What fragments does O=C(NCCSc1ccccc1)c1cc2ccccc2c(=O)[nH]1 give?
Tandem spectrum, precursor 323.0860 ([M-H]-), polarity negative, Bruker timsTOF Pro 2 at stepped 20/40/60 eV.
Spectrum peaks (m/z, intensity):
323.0875 = 3 <C18H15N2O2S->; 213.0675 = 10 <C12H9N2O2->; 144.0461 = 8 <C9H6NO->; 109.0123 = 100 <C6H5S->
CCS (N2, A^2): 178.1
